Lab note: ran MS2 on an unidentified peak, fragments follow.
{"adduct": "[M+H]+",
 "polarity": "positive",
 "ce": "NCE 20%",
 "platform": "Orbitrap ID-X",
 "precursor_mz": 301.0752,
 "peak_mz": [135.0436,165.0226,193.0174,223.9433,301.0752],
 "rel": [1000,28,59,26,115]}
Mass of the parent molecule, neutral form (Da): 300.0681. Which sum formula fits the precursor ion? C14H13N4O2S+. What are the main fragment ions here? 193.0174 C7H5N4OS+, 135.0436 C8H7O2+. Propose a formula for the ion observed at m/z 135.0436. C8H7O2+. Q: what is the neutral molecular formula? C14H12N4O2S. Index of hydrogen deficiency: 11. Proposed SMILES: COc1ccc(C(=O)CSc2ncnc3nc[nH]c23)cc1.
